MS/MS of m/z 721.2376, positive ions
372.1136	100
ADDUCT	[2M+Na]+
FORMULA	C17H17F2N3O3
INSTRUMENT	Bruker timsTOF Pro 2
COLLISION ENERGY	60 eV
CCS	248.2
